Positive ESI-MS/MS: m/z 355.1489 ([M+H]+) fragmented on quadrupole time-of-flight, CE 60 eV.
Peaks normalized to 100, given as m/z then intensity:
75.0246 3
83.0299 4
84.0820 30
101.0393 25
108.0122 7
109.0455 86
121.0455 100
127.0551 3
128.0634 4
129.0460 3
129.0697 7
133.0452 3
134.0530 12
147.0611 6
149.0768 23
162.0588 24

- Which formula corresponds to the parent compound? C17H23FN2O3S
- Structure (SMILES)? CS(=O)(=O)N1CCCC(C(=O)NC2(c3ccc(F)cc3)CCC2)C1
